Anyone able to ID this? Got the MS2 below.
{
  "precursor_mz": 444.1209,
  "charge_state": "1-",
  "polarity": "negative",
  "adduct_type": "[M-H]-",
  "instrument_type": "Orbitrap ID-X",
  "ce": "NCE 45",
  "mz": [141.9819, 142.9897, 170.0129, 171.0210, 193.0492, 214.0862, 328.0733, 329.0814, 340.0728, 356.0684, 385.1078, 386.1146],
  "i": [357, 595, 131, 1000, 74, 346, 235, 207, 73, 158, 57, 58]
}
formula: C23H24ClNO6
name: [2-chloro-4-(1,8-dioxo-1,2,3,4,5,6,7,8,9,10-decahydro-9-acridinyl)-6-ethoxyphenoxy]acetic acid
smiles: CCOc1cc(C2C3=C(CCCC3=O)NC3=C2C(=O)CCC3)cc(Cl)c1OCC(=O)O
